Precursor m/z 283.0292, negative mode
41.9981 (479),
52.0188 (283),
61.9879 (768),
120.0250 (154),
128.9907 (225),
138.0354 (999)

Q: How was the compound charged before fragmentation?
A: [M-H]-
Q: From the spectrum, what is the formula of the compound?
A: C12H10ClFN2O3
Q: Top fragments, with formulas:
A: 128.9907 C6H3ClF-, 120.0250 C7H3FN-, 52.0188 C3H2N-, 41.9981 CNO-
Q: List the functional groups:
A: carboxylic acid; lactam; benzene ring; aryl fluoride; aryl chloride
Q: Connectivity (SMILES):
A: O=C(O)C1=NN(Cc2ccc(F)cc2Cl)C(=O)CC1
Q: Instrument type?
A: Orbitrap ID-X
Q: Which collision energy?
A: NCE 60
